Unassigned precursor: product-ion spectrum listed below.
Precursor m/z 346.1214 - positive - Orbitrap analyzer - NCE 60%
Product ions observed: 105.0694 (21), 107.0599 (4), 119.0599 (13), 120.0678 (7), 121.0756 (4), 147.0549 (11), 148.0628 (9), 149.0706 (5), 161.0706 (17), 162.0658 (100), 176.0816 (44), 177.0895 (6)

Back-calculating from [M+H]+, 346.1214 - 1.0073 yields a neutral mass of 345.1141 Da.
formula_candidates=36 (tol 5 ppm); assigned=C17H19N3O3S; error=-1.7 ppm; rdbe=10
Main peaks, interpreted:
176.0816 C9H10N3O+, loss of C8H10O2S
162.0658 C8H8N3O+, loss of C9H12O2S
161.0706 C9H9N2O+, loss of C8H11NO2S
148.0628 C8H8N2O+, loss of C9H12NO2S
147.0549 C8H7N2O+, loss of C9H13NO2S
119.0599 C7H7N2+, loss of C10H13NO3S
105.0694 C8H9+, loss of C9H11N3O3S
Answer: C17H19N3O3S, Cc1cccc(CS(=O)(=O)NCc2ccc(-c3ccnn3C)o2)c1
